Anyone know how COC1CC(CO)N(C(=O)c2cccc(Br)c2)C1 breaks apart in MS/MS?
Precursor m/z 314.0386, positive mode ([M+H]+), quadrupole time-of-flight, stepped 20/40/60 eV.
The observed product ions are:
mz:314.0389; ab:0.330
mz:296.0285; ab:0.331
mz:182.9454; ab:1.000
mz:172.9604; ab:0.026
mz:154.9500; ab:0.815
mz:114.0921; ab:0.121
mz:82.0655; ab:0.042
mz:76.0310; ab:0.026
mz:75.0236; ab:0.021
CCS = 162.6
